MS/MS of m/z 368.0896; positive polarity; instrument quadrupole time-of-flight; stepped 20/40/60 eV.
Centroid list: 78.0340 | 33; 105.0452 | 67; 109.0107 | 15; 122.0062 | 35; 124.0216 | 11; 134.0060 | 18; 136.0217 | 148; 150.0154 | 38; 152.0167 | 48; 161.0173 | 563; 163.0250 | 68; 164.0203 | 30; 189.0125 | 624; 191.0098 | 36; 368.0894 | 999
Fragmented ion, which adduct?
[M+H]+
neutral_monoisotopic_mass:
367.0813
State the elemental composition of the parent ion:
C19H18N3OS2+
Which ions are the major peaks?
189.0125 C9H5N2OS+; 161.0173 C8H5N2S+; 136.0217 C7H6NS+
The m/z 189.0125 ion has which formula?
C9H5N2OS+
Interpret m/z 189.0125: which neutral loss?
C10H13NS
Composition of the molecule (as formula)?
C19H17N3OS2
Equivalents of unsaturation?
13
Present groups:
amide, thioether, benzene ring, pyridine, thiazole
Predicted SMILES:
CC1CSc2ccccc2N(C(=O)c2cnc(-c3ccccn3)s2)C1
